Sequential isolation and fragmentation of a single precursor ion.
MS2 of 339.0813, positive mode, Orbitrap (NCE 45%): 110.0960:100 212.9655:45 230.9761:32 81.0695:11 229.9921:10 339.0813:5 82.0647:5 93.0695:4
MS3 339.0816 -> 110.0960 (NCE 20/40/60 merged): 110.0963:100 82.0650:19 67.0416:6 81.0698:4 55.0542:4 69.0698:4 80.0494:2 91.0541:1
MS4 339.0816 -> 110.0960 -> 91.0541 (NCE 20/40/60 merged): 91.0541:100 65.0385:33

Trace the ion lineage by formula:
C14H20BrN4O+ -(C7H8BrN3O)-> C7H12N+ -(H5N)-> C7H7+
{"adduct": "[M+H]+", "formula": "C14H19BrN4O", "smiles": "O=C(NC12CCCC1NCC2)c1nn2c(c1Br)CCC2", "name": "3-bromo-N-{octahydrocyclopenta[b]pyrrol-3a-yl}-4H,5H,6H-pyrrolo[1,2-b]pyrazole-2-carboxamide"}
